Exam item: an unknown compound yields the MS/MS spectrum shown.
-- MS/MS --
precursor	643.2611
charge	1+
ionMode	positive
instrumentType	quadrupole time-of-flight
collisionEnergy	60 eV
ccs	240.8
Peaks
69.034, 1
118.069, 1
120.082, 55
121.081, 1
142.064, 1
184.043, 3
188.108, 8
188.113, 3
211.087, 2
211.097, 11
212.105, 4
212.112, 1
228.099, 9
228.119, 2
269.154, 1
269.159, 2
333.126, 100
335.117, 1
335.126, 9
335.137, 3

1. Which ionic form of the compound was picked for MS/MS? [2M+Na]+
2. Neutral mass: 310.1351
3. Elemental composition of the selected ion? C30H44N4NaO6S2+
4. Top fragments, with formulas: 212.105 C12H15NNaO+; 120.082 C8H10N+
5. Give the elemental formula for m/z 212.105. C12H15NNaO+
6. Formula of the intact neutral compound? C15H22N2O3S
7. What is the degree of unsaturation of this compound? 6
8. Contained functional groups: amide, sulfonamide, benzene ring
9. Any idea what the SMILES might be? c1cccc(CS(=O)(=O)NC(C)C)c1CNC(=O)C1CC1
